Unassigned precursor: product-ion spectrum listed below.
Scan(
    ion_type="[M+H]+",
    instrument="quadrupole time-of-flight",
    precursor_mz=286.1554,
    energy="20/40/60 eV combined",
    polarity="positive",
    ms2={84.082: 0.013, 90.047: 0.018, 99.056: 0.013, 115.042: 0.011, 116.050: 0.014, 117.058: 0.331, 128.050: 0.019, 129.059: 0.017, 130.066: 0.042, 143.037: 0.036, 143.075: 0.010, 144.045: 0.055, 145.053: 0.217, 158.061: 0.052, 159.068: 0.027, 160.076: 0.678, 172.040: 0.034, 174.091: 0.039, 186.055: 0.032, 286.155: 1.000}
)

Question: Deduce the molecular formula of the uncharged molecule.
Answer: C16H19N3O2
Question: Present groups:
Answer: amide, methoxy, primary amine, benzene ring, pyridine, piperidine
Question: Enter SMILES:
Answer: COc1cnc2ccccc2c1C(=O)N1CCC(N)CC1
Question: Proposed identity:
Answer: 1-(3-methoxyquinoline-4-carbonyl)piperidin-4-amine
